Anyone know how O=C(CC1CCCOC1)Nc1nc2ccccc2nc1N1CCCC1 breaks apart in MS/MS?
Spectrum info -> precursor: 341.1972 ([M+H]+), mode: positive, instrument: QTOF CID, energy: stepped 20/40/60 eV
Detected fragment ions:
79.055	3.0% C6H7+
81.070	5.0% C6H9+
83.050	2.9% C5H7O+
85.029	3.7% C4H5O2+
109.066	2.7% C7H9O+
119.061	4.8%
127.076	4.2% C7H11O2+
129.046	5.4% C8H5N2+
146.072	28.1% C8H8N3+
198.104	5.3% C12H12N3+
215.130	45.6% C12H15N4+
341.199	100.0% C19H25N4O2+
